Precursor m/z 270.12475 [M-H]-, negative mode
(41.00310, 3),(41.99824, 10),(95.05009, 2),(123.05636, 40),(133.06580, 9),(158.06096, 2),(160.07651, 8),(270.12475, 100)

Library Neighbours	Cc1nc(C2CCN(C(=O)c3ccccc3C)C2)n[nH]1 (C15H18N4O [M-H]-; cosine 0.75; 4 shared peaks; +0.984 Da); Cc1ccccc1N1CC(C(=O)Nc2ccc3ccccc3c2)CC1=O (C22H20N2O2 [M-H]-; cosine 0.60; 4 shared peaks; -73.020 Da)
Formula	C15H17N3O2
Fragments	133.06580 C9H9O-; 123.05636 C6H7N2O-; 41.99824 CNO-
Smiles	Cc1ccc(C(=O)N2CCC(c3cc(O)[nH]n3)C2)cc1
Instrument	Orbitrap ID-X, MSn scans merged into one pseudo-MS2
Collision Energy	stepped or merged NCE 20/40/45/60
